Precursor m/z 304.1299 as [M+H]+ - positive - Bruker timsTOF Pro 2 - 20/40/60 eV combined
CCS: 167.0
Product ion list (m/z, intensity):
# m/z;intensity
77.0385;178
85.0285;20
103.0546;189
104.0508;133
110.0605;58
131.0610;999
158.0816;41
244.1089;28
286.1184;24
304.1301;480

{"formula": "C15H17N3O4", "smiles": "C(=O)(Cn1ncc2ccccc21)N1CCOC(CC(=O)O)C1"}
